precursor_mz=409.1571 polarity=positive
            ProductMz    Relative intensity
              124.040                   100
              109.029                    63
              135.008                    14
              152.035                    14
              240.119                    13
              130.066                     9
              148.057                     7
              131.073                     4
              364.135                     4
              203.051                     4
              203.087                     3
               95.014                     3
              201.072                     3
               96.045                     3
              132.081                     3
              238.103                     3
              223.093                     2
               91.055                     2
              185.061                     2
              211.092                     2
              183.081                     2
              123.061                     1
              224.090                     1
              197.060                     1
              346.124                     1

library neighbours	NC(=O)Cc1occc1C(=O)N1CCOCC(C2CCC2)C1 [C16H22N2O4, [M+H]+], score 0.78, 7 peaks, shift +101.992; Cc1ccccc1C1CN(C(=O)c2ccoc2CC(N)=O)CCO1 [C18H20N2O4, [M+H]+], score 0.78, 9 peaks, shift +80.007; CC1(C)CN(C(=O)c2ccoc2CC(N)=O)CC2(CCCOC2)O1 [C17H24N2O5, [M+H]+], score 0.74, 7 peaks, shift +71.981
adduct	[M+H]+
candidate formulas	C23H21FN2O4 (+3.2 ppm), C18H30ClFN2OS2 (+6.4 ppm), C14H31Cl2FN4O2S (-7.5 ppm), C15H21ClN10O2 (-9.6 ppm); 168 CHNOPSFCl formulas within 10 ppm
formula	C23H21FN2O4
fragments	364.135 C22H19FNO3+; 240.119 C16H15FN+; 148.057 C9H7FN+; 131.073 C9H9N+
neutral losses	CH3NO (formamide (or NH3 + CO)) to 364.135
smiles	c1cccc(C2CN(C(=O)c3ccoc3CC(N)=O)CC(c3ccc(F)cc3)O2)c1
instrument	Bruker timsTOF Pro 2
collision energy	40 eV
ccs	203.9
